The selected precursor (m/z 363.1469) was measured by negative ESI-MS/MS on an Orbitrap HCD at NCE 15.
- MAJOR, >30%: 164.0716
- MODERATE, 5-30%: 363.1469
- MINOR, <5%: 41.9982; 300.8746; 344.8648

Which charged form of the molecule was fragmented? [M-H]-
Candidate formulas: C13H25F4N2O3P (+0.8 ppm), C19H28Cl2F2 (+1.5 ppm), C20H20N4O3 (+1.7 ppm), C12H21F5N4O3 (+2.2 ppm); 41 CHNOPSFCl formulas within 5 ppm
Molecular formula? C20H20N4O3
Fragment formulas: 164.0716 C9H10NO2-
Inferred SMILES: CCOC(=O)c1ccc(NC(=O)NCc2ccc(-n3cccn3)cc2)cc1
